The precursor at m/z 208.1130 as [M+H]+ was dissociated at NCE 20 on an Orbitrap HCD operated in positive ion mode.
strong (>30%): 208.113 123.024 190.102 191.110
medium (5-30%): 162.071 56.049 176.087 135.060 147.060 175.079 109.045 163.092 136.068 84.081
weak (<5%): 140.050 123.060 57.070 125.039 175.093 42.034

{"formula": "C12H14FNO", "smiles": "CCC(=NO)C(C)=Cc1ccc(F)cc1"}
